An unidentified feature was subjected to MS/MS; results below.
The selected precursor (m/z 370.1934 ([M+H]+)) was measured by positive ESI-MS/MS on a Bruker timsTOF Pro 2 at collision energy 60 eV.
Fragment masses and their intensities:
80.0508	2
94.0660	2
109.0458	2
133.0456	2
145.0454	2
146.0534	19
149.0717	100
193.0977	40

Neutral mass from [M+H]+: 370.1934 - 1.0073 = 369.1861 Da.
At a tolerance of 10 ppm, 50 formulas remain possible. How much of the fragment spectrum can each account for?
C14H24FN9S +0.5 ppm, 100%
C18H25F2N3O3 -0.7 ppm, 100%
C21H24FN3O2 +2.4 ppm, 100%
C21H24FN3O2 or C14H24FN9S? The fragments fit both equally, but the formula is C21H24FN3O2 (+2.4 ppm, RDBE 11).
Annotated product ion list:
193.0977 C10H13N2O2+, loss of C11H12FN
146.0534 C10H7F+, loss of C11H18N3O2
Solution: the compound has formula C21H24FN3O2 and SMILES CC1Cc2c(C(=O)N3CC=C(c4ccccc4F)CC3)nn(C)c2C(C)O1.
